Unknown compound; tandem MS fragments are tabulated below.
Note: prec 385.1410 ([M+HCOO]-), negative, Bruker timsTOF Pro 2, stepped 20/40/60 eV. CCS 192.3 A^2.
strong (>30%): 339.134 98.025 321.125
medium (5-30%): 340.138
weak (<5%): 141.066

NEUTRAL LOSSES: CH2O2 (formic acid from the adduct) to 339.134
FORMULA: C19H20N2O4
SMILES: O=C(Cc1coc2cc3c(cc12)CCC3)NCCN1C(=O)CCC1=O
